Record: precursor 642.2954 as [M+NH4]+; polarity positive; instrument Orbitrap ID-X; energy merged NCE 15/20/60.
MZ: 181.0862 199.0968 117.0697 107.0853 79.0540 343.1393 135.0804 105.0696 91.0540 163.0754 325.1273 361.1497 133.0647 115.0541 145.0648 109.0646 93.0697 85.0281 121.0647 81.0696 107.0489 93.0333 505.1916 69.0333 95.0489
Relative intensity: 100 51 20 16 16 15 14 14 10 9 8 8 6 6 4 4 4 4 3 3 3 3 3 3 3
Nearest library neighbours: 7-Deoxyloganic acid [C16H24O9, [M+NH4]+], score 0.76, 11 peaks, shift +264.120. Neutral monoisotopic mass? 624.2629. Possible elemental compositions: C35H37ClN6O3 (0.0 ppm), C27H44O16 (-2.2 ppm), C22H43F3N6O7S2 (+4.6 ppm); 345 CHNOPSFCl formulas within 5 ppm. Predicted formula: C27H44O16. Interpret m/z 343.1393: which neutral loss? C11H25NO8. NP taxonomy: Terpenoids / Monoterpenoids. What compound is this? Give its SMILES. CC(C)CC(=O)OC1OC=C(COC2OC(COC3OC(CO)C(O)C(O)C3O)C(O)C(O)C2O)C2CC(O)C(CO)C12. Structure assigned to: Kanokoside D. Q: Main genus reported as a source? Valeriana.
